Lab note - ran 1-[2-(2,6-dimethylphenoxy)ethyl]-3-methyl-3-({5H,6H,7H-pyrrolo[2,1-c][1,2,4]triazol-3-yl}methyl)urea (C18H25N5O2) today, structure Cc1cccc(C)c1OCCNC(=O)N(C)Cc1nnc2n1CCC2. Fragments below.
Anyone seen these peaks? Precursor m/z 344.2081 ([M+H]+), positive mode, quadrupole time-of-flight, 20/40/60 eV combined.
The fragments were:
110.072:100 153.114:70 344.209:8 122.072:5 82.040:5 123.079:4
Ion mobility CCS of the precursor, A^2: 183.8
